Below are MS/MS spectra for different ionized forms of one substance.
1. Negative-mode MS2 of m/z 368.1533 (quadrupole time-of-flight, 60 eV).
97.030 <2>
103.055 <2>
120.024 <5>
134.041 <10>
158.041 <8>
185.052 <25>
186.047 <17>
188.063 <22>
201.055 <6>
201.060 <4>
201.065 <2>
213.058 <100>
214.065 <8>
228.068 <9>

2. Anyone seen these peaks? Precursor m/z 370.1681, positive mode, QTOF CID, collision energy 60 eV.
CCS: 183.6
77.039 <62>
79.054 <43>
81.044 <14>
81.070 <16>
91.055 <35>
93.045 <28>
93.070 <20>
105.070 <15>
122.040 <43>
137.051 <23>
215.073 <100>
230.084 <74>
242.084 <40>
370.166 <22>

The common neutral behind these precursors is 369.1606 from 368.1533 as [M-H]-; 369.1608 from 370.1681 as [M+H]+.
So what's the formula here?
C19H20FN5O2
MS2 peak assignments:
from the [M+H]+ precursor, 242.084 C12H9FN5+; 230.084 C11H9FN5+; 215.073 C11H8FN4+; 79.054 C6H7+; 77.039 C6H5+
Proposed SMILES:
OC1C2CC(CNc3ccc4nnc(-c5ccc(F)cc5)n4n3)C(C2)C1O
